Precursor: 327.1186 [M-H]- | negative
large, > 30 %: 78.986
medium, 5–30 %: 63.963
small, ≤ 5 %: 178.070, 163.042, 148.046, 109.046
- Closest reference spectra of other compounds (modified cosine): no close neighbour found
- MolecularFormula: C15H21FN2O3S
- Parent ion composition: C15H20FN2O3S-
- Loss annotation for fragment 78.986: C14H17FN2O
- What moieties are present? sulfone; urea; benzene ring; pyrrolidine; aryl fluoride
- Resolved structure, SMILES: C1C(S(C)(=O)=O)CCN1C(=O)NC(C)c1ccc(C)c(F)c1
- Identify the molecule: N-[1-(3-fluoro-4-methylphenyl)ethyl]-3-methanesulfonylpyrrolidine-1-carboxamide
- Which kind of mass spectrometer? Bruker timsTOF Pro 2
- CE: 40 eV
- Collision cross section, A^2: 177.0
